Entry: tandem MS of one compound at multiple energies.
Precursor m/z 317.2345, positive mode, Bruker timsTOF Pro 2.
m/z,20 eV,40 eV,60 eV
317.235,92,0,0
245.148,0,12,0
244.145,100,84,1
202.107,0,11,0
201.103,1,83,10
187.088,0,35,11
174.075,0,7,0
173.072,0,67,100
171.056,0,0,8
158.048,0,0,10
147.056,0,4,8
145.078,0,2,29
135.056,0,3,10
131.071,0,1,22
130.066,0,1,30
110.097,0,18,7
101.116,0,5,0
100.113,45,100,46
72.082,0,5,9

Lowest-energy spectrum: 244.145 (C14H18N3O+) on top. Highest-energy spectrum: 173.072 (C10H9N2O+) on top.
What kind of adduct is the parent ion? [M+H]+
Main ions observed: 244.145 C14H18N3O+, 201.103 C12H13N2O+, 187.088 C11H11N2O+, 173.072 C10H9N2O+, 145.078 C9H9N2+, 110.097 C7H12N+, 100.113 C6H14N+
Best-fit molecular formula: C18H28N4O
Candidate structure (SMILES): CCN(CC)CCN1CCC(n2c(=O)[nH]c3ccccc32)CC1
